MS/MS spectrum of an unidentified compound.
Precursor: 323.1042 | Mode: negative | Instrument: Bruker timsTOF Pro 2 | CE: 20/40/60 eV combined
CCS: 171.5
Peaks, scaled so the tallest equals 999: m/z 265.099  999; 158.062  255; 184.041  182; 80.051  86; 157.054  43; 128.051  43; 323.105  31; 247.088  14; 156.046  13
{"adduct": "[M-H]-", "formula": "C18H16N2O4", "smiles": "Cc1c[nH]cc1C(=O)Nc1ccc(OCC(=O)O)c2ccccc12"}
